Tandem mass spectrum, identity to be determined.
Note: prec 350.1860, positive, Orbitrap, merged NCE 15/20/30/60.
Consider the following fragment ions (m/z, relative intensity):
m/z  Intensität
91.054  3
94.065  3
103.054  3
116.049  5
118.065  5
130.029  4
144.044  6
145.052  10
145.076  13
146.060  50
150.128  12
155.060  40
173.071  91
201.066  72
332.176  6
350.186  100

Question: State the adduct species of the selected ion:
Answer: [M+H]+
Question: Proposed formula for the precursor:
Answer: C21H24N3O2+
Question: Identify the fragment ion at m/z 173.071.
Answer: C10H9N2O+
Question: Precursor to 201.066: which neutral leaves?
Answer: C10H15N
Question: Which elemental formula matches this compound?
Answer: C21H23N3O2
Question: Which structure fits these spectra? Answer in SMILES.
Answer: c1ccc2c(=O)n(C)nc(CC(=O)Nc3ccc(CCCC)cc3)c2c1
